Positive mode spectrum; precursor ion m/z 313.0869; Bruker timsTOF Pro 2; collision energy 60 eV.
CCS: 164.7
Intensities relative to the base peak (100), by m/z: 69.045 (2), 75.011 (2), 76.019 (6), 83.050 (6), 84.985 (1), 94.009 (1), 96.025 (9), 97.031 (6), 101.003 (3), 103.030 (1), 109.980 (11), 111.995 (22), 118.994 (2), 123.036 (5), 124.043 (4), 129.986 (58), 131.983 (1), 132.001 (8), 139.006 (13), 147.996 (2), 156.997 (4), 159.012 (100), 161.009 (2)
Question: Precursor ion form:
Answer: [M+H]+
Question: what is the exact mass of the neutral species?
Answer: 312.0789
Question: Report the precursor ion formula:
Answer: C13H15ClFN4O2+
Question: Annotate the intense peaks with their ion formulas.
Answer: 159.012 C6H5ClFN2+, 129.986 C5H2ClFN+, 111.995 C5H3ClN+
Question: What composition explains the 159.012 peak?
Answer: C6H5ClFN2+
Question: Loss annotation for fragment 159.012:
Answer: C7H10N2O2
Question: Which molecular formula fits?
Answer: C13H14ClFN4O2
Question: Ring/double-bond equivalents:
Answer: 8
Question: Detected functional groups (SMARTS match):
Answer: aniline nitrogen; pyridine; aryl fluoride; aryl chloride
Question: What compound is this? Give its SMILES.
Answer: Cc1noc(C2OCCC2CNc2ncc(Cl)cc2F)n1
